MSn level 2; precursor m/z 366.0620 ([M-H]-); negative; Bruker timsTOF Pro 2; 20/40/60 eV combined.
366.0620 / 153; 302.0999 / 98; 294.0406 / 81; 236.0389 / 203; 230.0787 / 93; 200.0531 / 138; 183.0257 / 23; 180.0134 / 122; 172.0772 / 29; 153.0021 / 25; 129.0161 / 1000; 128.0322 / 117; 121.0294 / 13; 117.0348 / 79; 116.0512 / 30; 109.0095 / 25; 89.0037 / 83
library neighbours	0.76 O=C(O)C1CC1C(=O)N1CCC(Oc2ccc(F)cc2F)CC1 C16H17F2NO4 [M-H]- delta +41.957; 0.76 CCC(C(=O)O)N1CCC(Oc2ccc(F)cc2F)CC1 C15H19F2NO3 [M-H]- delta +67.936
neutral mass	367.0690
candidate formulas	C17H15F2NO4S (+0.8 ppm), C17H16ClF2N3S (-7.8 ppm), C10H16F3NO10 (-9.1 ppm); 135 CHNOPSFCl formulas within 10 ppm
formula	C17H15F2NO4S
fragments	302.0999 C17H14F2NO2-; 294.0406 C14H10F2NO2S-; 236.0389 C11H10NO3S-; 230.0787 C14H10F2N-; 200.0531 C9H8F2NO2-; 129.0161 C6H3F2O-; 117.0348 C8H5O-; 89.0037 C6HO-
smiles	CC(Oc1ccc(F)c(F)c1)C(=O)NC1CS(=O)(=O)c2ccccc21
